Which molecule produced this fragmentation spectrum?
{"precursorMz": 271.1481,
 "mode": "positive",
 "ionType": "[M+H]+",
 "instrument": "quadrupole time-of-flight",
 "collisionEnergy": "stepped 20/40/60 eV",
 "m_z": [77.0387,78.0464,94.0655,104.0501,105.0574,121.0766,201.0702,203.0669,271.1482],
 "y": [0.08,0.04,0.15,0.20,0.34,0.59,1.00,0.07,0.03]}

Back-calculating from [M+H]+, 271.1481 - 1.0073 yields a neutral mass of 270.1408 Da.
Elemental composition C13H22N2O2S (+2.3 ppm, RDBE 4), picked from 16 formulas within 10 ppm.
Interpreting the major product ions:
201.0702 C8H13N2O2S+, loss of C5H10
121.0766 C7H9N2+, loss of C6H14O2S
105.0574 C7H7N+, loss of C6H16NO2S
104.0501 C7H6N+, loss of C6H17NO2S
77.0387 C6H5+, loss of C7H18N2O2S; phenyl
It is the C13H22N2O2S compound drawn as CCC(CC)Nc1ccc(C)c(NS(C)(=O)=O)c1.
